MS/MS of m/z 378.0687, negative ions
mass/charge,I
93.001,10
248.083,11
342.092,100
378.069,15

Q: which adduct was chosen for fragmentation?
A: [M+Cl]-
Q: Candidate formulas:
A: C17H17N3O3S (+0.7 ppm), C12H20F3N3OS2 (-2.0 ppm), C15H19FNO5P (+2.4 ppm), C11H20Cl2FN5O2 (+4.3 ppm); 39 CHNOPSFCl formulas within 5 ppm
Q: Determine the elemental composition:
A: C17H17N3O3S
Q: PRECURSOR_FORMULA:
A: C17H17ClN3O3S-
Q: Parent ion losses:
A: ClH (hydrogen chloride) to 342.092
Q: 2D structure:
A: CS(=O)(=O)CC(=O)NCc1ccc(-n2cnc3ccccc32)cc1
Q: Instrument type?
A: Orbitrap ID-X
Q: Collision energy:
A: NCE 15
